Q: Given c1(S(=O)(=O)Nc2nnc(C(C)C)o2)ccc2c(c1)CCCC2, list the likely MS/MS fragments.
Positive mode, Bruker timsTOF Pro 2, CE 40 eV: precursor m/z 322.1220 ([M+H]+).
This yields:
mass/charge  rel. int.
91.054  723
103.054  33
115.054  70
116.063  197
129.070  174
131.086  1000
159.093  75
Collision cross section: 178.7
